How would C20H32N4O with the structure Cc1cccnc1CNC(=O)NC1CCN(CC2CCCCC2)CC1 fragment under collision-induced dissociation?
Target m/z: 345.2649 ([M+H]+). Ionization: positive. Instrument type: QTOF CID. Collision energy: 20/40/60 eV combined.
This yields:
#mass/charge  Intensity
84.082  0.028
106.066  0.234
123.093  0.146
127.088  0.049
149.072  0.136
180.175  0.041
223.181  1.000
345.266  0.117
Collision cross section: 190.0
